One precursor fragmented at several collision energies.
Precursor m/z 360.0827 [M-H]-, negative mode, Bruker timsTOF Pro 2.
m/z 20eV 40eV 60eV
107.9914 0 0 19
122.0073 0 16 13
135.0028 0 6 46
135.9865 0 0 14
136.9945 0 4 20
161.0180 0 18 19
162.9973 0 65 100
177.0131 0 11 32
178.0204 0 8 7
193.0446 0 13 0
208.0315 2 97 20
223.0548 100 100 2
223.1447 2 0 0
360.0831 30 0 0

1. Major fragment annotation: 223.0548 C10H11N2O2S-; 193.0446 C9H9N2OS-; 177.0131 C8H5N2OS-; 161.0180 C8H5N2S-
2. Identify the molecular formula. C17H16FN3O3S
3. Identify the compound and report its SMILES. n1c(COC)nc(OC)c2c(C)c(C(=O)Nc3ccc(F)cc3)sc12
